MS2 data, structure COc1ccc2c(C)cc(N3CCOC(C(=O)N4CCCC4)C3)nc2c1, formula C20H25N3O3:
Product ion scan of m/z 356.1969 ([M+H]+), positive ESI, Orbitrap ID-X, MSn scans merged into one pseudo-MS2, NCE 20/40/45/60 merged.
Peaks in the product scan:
96.0807 72
116.0494 83
172.0757 132
172.0995 463
190.0862 77
200.0944 141
201.1022 312
215.1179 915
229.0972 90
257.1282 866
285.1234 85
356.1964 999
